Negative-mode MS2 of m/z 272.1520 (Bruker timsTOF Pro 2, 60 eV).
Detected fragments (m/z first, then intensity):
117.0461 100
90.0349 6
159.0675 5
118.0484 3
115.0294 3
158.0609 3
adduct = [M-H]-
neutral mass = 273.1590
precursor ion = C14H18N5O-
fragments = 159.0675 C8H7N4-; 117.0461 C7H5N2-; 90.0349 C6H4N-
formula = C14H19N5O
rdbe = 8
groups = amide; primary amine; benzene ring
smiles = CC(C)CC(N)C(=O)Nc1ccc(-n2cncn2)cc1
name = (2S)-2-amino-4-methyl-N-[4-(1H-1,2,4-triazol-1-yl)phenyl]pentanamide
